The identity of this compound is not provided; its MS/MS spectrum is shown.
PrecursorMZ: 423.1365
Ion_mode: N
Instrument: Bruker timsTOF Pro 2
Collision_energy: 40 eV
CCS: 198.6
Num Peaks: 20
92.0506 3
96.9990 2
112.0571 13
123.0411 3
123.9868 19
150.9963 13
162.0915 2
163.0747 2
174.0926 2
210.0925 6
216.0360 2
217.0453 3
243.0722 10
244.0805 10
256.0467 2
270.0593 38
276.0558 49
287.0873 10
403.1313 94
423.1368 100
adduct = [M-H]-
formula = C21H23F3N2O2S
groups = amide, benzene ring, piperidine, thiophene, trifluoromethyl
smiles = CC(C)c1ccc(C(=O)Nc2sccc2C(=O)N2CCCC(C(F)(F)F)C2)cc1
